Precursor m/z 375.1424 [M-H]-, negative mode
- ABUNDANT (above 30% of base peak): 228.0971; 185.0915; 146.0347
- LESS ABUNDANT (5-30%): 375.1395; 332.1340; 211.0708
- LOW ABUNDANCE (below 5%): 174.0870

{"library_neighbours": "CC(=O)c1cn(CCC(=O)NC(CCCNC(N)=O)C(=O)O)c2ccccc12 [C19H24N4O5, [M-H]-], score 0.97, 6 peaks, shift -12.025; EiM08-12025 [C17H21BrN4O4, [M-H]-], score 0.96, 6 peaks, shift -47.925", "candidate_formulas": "C16H20N6O5 (+0.4 ppm), C16H26ClFN4OS (-0.8 ppm), C11H21ClN10O3 (+2.7 ppm), C19H19F3N4O (-3.8 ppm); 52 CHNOPSFCl formulas within 5 ppm", "formula": "C16H20N6O5", "smiles": "NC(=O)NCCCC(NC(=O)CCn1nnc2ccccc2c1=O)C(=O)O", "instrument": "Orbitrap ID-X", "collision_energy": "NCE 20"}
